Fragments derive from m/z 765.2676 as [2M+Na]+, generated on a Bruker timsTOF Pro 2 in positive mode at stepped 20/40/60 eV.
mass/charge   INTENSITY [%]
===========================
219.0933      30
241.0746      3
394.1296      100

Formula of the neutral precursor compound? C18H18FN5O3. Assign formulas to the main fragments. 241.0746 C12H11FN2NaO+, 219.0933 C12H12FN2O+. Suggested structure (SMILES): N1(Cc2nc3cc(F)ccc3o2)CCCC1c1nc(C(=O)NC2CC2)no1.
